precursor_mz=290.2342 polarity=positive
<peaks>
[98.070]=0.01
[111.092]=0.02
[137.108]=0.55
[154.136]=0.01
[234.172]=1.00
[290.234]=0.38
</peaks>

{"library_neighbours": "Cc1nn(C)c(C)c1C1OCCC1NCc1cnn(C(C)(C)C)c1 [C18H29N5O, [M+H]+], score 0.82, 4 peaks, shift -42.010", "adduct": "[M+H]+", "formula": "C16H27N5", "fragments": "234.172 C12H20N5+, 137.108 C8H13N2+", "smiles": "Cc1nn(C)c(C)c1C(C)NCc1cnn(C(C)(C)C)c1", "instrument": "Bruker timsTOF Pro 2", "collision_energy": "20 eV", "ccs": "169.8"}
